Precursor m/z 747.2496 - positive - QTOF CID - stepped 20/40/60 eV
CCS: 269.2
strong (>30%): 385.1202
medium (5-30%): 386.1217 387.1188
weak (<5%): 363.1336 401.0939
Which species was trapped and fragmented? [2M+Na]+
Exact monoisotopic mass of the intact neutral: 362.1300
Which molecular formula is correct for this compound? C18H22N2O4S
